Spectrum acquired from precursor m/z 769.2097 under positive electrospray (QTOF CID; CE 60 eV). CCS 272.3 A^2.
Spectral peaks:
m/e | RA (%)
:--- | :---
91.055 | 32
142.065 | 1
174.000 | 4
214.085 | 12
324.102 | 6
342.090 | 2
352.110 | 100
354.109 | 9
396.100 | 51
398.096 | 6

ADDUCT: [2M+Na]+
NEUTRAL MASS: 373.1096
PRECURSOR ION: C36H38N6NaO8S2+
FRAGMENTS: 91.055 C7H7+
DIAGNOSTIC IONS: 91.055 = benzyl/tropylium
FORMULA: C18H19N3O4S
RDBE: 11
GROUPS: amide, methoxy, benzene ring, thiophene
SMILES: COCCN(Cc1ccccc1)C(=O)Cn1nc(-c2cccs2)oc1=O
